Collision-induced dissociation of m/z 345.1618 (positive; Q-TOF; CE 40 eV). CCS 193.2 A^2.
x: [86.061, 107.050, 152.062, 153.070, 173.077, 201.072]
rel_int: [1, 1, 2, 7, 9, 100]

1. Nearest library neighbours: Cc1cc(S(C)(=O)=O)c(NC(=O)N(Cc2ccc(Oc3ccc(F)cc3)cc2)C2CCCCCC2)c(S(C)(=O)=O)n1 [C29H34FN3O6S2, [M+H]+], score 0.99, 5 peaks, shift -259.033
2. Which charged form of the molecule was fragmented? [M+H]+
3. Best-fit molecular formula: C19H21FN2O3
4. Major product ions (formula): 201.072 C13H10FO+; 173.077 C12H10F+; 153.070 C12H9+
5. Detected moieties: amide, secondary amine, benzene ring, morpholine, aryl fluoride
6. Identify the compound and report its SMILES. O=C(CC1CNCCO1)NCc1ccc(Oc2ccc(F)cc2)cc1
